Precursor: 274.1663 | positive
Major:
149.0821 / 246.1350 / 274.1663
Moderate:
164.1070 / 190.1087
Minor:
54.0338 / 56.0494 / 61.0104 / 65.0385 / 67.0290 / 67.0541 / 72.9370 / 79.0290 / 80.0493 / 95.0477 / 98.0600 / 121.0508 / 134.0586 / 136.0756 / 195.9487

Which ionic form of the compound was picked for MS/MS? [M+H]+
What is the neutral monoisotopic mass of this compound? 273.1590
Formulas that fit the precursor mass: C14H19N5O (+0.2 ppm), C6H21ClFN9 (-0.8 ppm), C14H27NS2 (+1.9 ppm), C11H20FN5O2 (-4.0 ppm); 5 CHNOPSFCl formulas within 5 ppm
Which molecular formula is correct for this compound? C14H19N5O
Which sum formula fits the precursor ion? C14H20N5O+
Can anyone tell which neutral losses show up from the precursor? C2H4 (ethylene) to 246.1350
Canonical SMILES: C12(CCC1)CN(c1ccc3nnc(CC)n3n1)CCO2
Which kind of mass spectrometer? Orbitrap ID-X, MSn scans merged into one pseudo-MS2
CE: NCE 20/40/45/60 merged
